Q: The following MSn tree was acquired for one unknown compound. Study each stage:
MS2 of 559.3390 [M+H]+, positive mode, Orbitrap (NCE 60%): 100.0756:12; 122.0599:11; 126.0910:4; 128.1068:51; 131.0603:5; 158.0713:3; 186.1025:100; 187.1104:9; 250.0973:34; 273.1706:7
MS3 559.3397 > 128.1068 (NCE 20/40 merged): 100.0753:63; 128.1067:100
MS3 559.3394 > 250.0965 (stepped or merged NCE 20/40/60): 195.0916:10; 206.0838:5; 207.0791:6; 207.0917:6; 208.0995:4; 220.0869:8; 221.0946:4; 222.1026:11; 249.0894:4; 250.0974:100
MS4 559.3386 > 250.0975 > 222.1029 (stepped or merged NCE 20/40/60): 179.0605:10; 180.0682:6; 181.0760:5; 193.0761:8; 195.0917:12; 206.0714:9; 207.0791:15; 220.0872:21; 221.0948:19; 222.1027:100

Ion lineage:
C32H43N6O3+ -(C25H29N5O2)-> C7H14NO+
C32H43N6O3+ -(C17H31N3O2)-> C15H12N3O+ -(CO)-> C14H12N3+
{"formula": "C32H42N6O3", "smiles": "Cc1ccc(CCCO)c(NCc2ccc3nc(NCCCN4CCOCC4)n(Cc4nc(C)ccc4O)c3c2)c1"}
